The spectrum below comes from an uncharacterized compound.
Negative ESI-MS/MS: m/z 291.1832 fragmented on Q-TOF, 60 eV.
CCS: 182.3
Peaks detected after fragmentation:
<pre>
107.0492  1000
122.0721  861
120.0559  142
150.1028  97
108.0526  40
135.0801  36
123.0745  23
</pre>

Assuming [M-H]-, subtracting the adduct gives 291.1832 + 1.0073 = 292.1905 Da for the neutral.
10 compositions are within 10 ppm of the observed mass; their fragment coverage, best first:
C15H24N4O2 +1.9 ppm, 97%
C8H24N10S -0.5 ppm, 91%
C8H21FN10O +7.2 ppm, 91%
C13H29N2O3P -3.8 ppm, 52%
C12H25FN4O3 -2.0 ppm, 2%
Fragment-based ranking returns C15H24N4O2; error = +1.9 ppm, RDBE = 6.
Assigned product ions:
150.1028 C8H12N3-, loss of C7H11NO2
122.0721 C6H8N3-, loss of C9H15NO2
120.0559 C6H6N3-, loss of C9H17NO2
107.0492 C7H7O-, loss of C8H16N4O
Pieces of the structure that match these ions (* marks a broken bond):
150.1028 *Nc1cc(C2CCC2)nn1C
Identified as 3-(3-cyclobutyl-1-methyl-1H-pyrazol-5-yl)-1-(4-methyloxan-4-yl)urea (C15H24N4O2); SMILES: Cn1nc(C2CCC2)cc1NC(=O)NC1(C)CCOCC1
